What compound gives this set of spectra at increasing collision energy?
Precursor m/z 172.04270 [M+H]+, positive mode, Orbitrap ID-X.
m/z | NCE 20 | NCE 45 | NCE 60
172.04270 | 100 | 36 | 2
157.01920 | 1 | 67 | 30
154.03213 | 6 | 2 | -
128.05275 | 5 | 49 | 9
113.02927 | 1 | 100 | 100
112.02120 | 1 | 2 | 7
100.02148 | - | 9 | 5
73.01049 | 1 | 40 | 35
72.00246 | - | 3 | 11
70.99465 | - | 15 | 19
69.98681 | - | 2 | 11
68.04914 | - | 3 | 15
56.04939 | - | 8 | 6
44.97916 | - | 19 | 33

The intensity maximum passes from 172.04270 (C7H10NO2S+) at low energy to 113.02927 (C5H7NS+) at high energy.
Question: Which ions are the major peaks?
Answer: 157.01920 C6H7NO2S+; 128.05275 C6H10NS+; 113.02927 C5H7NS+
Question: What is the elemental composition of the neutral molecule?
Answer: C7H9NO2S
Question: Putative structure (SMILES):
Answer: CCc1nc(C)c(C(=O)O)s1
